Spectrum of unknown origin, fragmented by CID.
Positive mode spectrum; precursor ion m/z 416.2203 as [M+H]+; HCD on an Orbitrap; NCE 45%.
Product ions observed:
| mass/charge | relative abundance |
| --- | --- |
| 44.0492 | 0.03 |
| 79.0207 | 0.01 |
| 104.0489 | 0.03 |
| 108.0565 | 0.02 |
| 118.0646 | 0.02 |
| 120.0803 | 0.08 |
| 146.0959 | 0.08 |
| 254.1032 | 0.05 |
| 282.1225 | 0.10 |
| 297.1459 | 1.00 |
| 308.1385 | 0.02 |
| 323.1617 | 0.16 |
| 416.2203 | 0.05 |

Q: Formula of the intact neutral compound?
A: C23H25N7O
Q: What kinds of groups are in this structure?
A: methoxy, aniline nitrogen, benzene ring, piperazine, pyrazole, pyrimidine
Q: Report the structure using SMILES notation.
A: COc1ccc(Nc2nc(N3CCN(c4ccccc4)CC3)c3cnn(C)c3n2)cc1
